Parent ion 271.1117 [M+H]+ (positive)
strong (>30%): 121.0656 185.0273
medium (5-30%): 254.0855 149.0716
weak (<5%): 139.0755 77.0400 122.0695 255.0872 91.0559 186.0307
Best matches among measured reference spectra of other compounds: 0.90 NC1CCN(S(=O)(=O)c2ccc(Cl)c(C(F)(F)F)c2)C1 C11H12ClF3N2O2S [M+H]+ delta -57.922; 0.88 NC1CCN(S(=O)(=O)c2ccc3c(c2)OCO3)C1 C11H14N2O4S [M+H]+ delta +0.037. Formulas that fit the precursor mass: C12H18N2O3S (+2.3 ppm), C7H19ClN6OS (+5.4 ppm), C9H16F2N2O5 (+6.3 ppm), C14H19ClO3 (+8.0 ppm), C13H19O4P (+8.6 ppm); 27 CHNOPSFCl formulas within 10 ppm. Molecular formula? C12H18N2O3S. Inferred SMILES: CCOc1cccc(S(=O)(=O)NC2CC(N)C2)c1. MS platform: Bruker timsTOF Pro 2. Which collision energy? 20 eV. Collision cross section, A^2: 180.6.
